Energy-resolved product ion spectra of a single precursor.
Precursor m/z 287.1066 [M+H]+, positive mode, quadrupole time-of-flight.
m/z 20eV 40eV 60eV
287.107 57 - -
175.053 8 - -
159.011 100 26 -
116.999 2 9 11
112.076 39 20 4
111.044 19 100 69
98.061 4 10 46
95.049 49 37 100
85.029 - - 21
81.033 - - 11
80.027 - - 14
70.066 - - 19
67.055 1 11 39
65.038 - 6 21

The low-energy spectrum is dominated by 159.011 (C6H7O3S+), the high-energy spectrum by 95.049 (C6H7O+).
fragments: 159.011 C6H7O3S+; 116.999 C4H5O2S+; 112.076 C6H10NO+; 98.061 C5H8NO+; 95.049 C6H7O+; 81.033 C5H5O+; 80.027 C5H4O+; 70.066 C4H8N+
formula: C12H18N2O4S
smiles: Cc1cc(S(=O)(=O)NCC2(C)CCC(=O)N2)c(C)o1
